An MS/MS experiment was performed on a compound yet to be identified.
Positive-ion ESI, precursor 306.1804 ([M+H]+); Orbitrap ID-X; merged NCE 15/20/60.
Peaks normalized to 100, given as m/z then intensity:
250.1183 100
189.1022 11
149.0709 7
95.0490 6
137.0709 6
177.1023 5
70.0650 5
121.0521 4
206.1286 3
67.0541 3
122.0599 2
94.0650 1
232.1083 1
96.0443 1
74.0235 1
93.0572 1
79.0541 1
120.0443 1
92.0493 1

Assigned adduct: [M+H]+. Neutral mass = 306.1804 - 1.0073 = 305.1731 Da.
Mass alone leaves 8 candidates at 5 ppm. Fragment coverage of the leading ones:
C14H25F2N3S -2.0 ppm, 69%
C9H20FN9O2 +2.4 ppm, 33%
C16H23N3O3 -2.7 ppm, 100%
m/z 189.1022: C11H13N2O+ (C16H23N3O3); unassigned (C14H25F2N3S).
Consensus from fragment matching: C16H23N3O3 (-2.7 ppm error, RDBE 7).
Product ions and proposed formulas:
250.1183 C12H16N3O3+, loss of butene (C4H8)
206.1286 C11H16N3O+, loss of a Boc group, as isobutene + CO2 (C5H8O2)
189.1022 C11H13N2O+, loss of C5H11NO2
177.1023 C10H13N2O+, loss of C6H11NO2
149.0709 C8H9N2O+, loss of C8H15NO2
137.0709 C7H9N2O+, loss of C9H15NO2
121.0521 C7H7NO+, loss of C9H17N2O2
70.0650 C4H8N+, loss of C12H16N2O3
Observed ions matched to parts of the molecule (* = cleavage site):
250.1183 *OC(=O)N1CC(Cn2nc(C3CC3)ccc2=O)C1
206.1286 *N1CC(Cn2nc(C3CC3)ccc2=O)C1
189.1022 *CC(C*)Cn1nc(C2CC2)ccc1=O
149.0709 *Cn1nc(C2CC2)ccc1=O
Annotation: CC(C)(C)OC(=O)N1CC(Cn2nc(C3CC3)ccc2=O)C1, C16H23N3O3
